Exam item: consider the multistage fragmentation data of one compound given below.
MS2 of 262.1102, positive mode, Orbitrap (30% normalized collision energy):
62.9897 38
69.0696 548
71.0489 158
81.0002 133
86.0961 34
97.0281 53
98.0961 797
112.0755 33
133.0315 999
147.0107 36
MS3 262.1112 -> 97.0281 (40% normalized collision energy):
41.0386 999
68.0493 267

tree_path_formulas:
C11H20NO4S+ -(C6H15NO2S)-> C5H5O2+
Q: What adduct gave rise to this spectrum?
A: [M+H]+
Q: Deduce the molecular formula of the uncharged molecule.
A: C11H19NO4S
Q: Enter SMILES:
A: CS(=O)(=O)CC1(C(=O)NC2CCCC2)COC1
